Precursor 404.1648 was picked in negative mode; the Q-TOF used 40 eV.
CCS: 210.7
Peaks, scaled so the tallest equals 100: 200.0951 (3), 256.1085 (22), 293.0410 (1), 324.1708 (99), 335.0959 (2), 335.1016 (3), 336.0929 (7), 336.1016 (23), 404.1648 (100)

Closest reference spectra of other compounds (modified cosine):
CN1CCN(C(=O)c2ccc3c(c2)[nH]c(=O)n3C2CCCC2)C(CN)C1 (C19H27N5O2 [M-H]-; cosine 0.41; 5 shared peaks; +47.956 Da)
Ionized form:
[M-H]-
What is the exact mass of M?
405.1722
Which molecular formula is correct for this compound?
C20H27N3O4S
Major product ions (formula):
336.1016 C15H18N3O4S-; 324.1708 C19H22N3O2-; 256.1085 C14H14N3O2-
SMILES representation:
CS(=O)(=O)C1CCCN(C(=O)c2ccc3c(c2)[nH]c(=O)n3C2CCCC2)CC1
